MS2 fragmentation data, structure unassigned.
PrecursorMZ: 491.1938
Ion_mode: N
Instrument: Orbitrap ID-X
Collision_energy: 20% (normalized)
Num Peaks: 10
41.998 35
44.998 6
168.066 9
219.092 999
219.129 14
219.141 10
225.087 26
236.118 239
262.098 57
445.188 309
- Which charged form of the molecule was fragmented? [M+HCOO]-
- Based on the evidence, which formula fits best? C25H26N4O4
- What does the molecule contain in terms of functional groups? methoxy; urea; benzene ring; pyridine; indole
- SMILES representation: COc1cc(NC(=O)NCC(c2cccnc2)c2c[nH]c3ccccc23)cc(OC)c1OC
- Chemical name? 1-[2-(1H-INDOL-3-YL)-2-(PYRIDIN-3-YL)ETHYL]-3-(3,4,5-TRIMETHOXYPHENYL)UREA
